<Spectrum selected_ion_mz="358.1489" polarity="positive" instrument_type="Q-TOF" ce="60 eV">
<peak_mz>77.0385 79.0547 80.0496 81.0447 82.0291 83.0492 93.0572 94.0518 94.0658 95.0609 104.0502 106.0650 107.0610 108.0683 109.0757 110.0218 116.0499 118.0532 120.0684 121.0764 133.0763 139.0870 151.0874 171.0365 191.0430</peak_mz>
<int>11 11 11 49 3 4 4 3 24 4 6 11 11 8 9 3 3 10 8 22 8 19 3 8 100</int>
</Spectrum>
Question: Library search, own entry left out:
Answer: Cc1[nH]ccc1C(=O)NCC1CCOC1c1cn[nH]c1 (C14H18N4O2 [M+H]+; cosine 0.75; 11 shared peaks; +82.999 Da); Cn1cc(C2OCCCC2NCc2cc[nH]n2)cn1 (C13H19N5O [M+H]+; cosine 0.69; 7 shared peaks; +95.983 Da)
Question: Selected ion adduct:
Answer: [M+H]+
Question: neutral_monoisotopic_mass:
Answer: 357.1413
Question: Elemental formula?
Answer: C15H18F3N5O2
Question: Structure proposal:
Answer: Cc1nn(CC(F)(F)F)cc1C(=O)NCC1CCOC1c1cn[nH]c1
